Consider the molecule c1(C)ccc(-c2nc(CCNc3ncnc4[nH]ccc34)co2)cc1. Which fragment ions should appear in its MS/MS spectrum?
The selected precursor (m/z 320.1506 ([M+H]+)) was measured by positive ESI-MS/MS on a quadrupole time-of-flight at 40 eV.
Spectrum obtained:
INTENSE, > 30 %	118.0655 [C8H8N+],135.0669 [C6H7N4+],147.0671 [C7H7N4+],186.0920 [C12H12NO+]
MODERATE, 5–30 %	69.0337,91.0549 [C7H7+],105.0703,118.0401 [C6H4N3+],119.0493,131.0858,158.0967 [C11H12N+],174.0916 [C11H12NO+]
Collision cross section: 175.9
